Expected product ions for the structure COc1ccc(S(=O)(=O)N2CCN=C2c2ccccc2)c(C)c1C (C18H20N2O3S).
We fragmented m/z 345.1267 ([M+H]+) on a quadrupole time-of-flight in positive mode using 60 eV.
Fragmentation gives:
```
(65.0386, 6)
(77.0386, 67) (C6H5+)
(79.0542, 65) (C6H7+)
(91.0543, 100) (C7H7+)
(103.0544, 39) (C8H7+)
(105.0336, 26)
(105.0701, 93) (C8H9+)
(107.0861, 5) (C8H11+)
(115.0545, 22) (C9H7+)
(119.0493, 10) (C8H7O+)
(120.0571, 21) (C8H8O+)
(145.0766, 10) (C9H9N2+)
(151.0760, 7)
```
CCS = 174.0
